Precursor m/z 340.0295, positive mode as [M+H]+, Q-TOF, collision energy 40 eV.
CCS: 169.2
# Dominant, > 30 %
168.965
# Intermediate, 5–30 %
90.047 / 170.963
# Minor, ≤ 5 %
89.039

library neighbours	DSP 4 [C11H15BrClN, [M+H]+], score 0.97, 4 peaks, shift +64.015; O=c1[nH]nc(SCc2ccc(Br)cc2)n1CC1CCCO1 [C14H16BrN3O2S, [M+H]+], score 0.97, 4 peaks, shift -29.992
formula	C13H14BrN3O3
fragments	168.965 C7H6Br+, 90.047 C7H6+, 89.039 C7H5+
rdbe	8
smiles	Cc1nonc1CN(CC(=O)O)Cc1cccc(Br)c1
